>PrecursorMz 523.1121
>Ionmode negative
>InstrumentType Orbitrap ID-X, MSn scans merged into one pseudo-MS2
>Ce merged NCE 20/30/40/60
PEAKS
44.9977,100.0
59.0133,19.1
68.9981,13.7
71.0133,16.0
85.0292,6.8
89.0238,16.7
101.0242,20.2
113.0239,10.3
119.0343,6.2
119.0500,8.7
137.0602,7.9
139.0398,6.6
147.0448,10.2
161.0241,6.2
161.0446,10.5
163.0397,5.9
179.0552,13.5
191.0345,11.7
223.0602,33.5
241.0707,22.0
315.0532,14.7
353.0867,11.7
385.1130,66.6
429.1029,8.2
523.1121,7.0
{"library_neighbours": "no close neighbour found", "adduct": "[M+HCOO]-", "candidate_formulas": "C14H27ClN4O10S (+0.5 ppm), C19H26O12S (-1.3 ppm), C20H28ClO9P (-4.3 ppm); 216 CHNOPSFCl formulas within 5 ppm", "formula": "C19H26O12S", "fragments": "385.1130 C17H21O10-; 223.0602 C11H11O5-; 44.9977 CHO2-", "class": "Lipids and lipid-like molecules / Prenol lipids", "smiles": "COC(=O)C1=COC(OC2OC(CO)C(O)C(O)C2O)C2C(COC(=O)SC)=CC(O)C12", "name": "Paederosidic acid methyl ester"}
